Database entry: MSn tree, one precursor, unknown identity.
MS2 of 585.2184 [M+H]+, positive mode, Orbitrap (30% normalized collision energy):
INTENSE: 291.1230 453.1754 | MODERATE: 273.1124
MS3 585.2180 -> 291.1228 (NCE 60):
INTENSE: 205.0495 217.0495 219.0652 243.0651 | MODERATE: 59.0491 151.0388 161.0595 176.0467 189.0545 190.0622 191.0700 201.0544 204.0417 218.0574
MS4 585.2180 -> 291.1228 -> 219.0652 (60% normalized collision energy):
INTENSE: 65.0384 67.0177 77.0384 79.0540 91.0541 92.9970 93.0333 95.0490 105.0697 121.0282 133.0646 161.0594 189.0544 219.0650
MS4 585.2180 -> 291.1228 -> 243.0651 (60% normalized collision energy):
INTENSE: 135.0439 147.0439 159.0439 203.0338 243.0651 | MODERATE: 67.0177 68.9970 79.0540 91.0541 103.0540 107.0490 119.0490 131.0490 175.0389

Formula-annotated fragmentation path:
C27H37O14+ -(C11H18O9)-> C16H19O5+ -(C4H8O)-> C12H11O4+
C27H37O14+ -(C11H18O9)-> C16H19O5+ -(C2H8O)-> C14H11O4+
formula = C27H36O14
smiles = COc1c2c(cc3oc(C)cc(=O)c13)OC(C(C)(C)OC1OC(COC3OCC(O)(CO)C3O)C(O)C(O)C1O)C2
